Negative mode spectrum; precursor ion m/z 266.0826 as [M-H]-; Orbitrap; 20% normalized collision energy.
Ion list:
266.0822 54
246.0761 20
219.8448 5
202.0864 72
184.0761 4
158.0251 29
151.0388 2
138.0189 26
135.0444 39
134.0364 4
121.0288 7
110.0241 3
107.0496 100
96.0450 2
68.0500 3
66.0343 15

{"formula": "C13H14FNO4", "smiles": "O=C(O)C1CC(F)CN1C(=O)OCc1ccccc1"}
